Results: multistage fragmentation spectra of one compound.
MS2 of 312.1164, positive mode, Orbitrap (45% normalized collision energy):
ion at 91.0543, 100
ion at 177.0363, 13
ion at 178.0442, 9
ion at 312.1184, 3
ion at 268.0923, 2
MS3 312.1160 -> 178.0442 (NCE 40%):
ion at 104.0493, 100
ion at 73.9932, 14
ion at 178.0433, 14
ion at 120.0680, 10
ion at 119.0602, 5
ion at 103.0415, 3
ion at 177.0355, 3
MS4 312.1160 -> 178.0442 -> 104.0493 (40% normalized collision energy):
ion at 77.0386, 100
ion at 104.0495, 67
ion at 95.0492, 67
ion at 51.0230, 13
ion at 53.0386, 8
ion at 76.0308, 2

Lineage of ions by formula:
C17H18N3OS+ -(C9H10O)-> C8H8N3S+
The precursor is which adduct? [M+H]+. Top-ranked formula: C17H17N3OS. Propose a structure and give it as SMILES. OCCn1c(SCc2ccccc2)nnc1-c1ccccc1.
